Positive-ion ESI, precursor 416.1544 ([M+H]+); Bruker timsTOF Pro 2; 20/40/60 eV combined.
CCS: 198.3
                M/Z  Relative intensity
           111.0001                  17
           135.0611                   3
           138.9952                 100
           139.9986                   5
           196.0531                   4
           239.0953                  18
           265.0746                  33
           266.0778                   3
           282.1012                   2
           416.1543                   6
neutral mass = 415.1463
fragments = 265.0746 C13H14ClN2O2+, 111.0001 C6H4Cl+
formula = C22H23ClFN3O2
rdbe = 12
smiles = O=C(NC1CC1c1cccc(F)c1)N1CCCN(C(=O)c2ccc(Cl)cc2)CC1
